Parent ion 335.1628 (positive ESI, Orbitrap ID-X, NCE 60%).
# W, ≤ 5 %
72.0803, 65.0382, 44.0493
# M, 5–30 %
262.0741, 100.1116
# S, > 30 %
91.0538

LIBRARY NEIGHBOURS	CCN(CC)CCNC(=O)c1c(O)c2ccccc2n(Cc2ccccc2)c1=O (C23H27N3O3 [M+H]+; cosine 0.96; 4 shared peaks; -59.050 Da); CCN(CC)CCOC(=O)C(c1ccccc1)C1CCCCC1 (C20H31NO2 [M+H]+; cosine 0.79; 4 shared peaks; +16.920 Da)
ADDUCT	[M+H]+
NEUTRAL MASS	334.1560
CANDIDATE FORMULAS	C17H31ClS2 (-0.1 ppm), C16H23N4O2P (-1.0 ppm), C17H23ClN4O (-1.5 ppm), C14H26N2O5S (-2.2 ppm), C14H23F5O3 (-3.6 ppm); 24 CHNOPSFCl formulas within 5 ppm
FORMULA	C17H23ClN4O
DIAGNOSTIC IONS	91.0538 = benzyl/tropylium
RDBE	8
SMILES	CCN(CC)CCn1ncc(NCc2ccccc2)c(Cl)c1=O
NAME	5-(benzylamino)-4-chloro-2-[2-(diethylamino)ethyl]-3(2H)-pyridazinone
